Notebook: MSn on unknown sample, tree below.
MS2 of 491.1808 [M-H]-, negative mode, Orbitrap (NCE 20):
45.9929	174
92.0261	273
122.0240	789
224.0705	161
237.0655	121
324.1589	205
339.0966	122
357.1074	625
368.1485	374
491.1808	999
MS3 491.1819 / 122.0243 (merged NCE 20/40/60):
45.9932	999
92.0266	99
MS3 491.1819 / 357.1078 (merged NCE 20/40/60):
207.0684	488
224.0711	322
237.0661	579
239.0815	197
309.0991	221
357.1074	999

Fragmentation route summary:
C27H27N2O7-, minus C21H23NO5 gives C6H4NO2-
C27H27N2O7-, minus C9H10O gives C18H17N2O6-
FORMULA	C27H28N2O7
CLASS	Pyridines and derivatives / Hydropyridines
SMILES	COCCOC(=O)C1=C(C)NC(C)=C(C(=O)OCC=Cc2ccccc2)C1c1cccc([N+](=O)[O-])c1
NAME	cilnidipine
